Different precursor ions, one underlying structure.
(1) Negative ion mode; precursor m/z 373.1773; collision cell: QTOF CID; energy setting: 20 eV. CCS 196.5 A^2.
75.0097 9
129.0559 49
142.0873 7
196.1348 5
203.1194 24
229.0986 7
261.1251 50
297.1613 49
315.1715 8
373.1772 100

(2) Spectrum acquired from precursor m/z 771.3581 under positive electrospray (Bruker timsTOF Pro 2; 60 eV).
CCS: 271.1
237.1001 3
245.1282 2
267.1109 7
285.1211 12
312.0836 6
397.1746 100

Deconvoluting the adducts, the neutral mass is 374.1846 from 373.1773 as [M-H]-, 374.1844 from 771.3581 as [2M+Na]+.
Elemental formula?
C20H26N2O5
Interpreted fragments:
from the [M-H]- precursor, 297.1613 C18H21N2O2-, 261.1251 C14H17N2O3-, 203.1194 C12H15N2O-, 129.0559 C6H9O3-, 75.0097 C2H3O3-
Output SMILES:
O=C(COC(=O)C1(O)CCCC1)Nc1ccccc1C(=O)NC1CCCC1
Identify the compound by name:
{[2-(cyclopentylcarbamoyl)phenyl]carbamoyl}methyl 1-hydroxycyclopentane-1-carboxylate
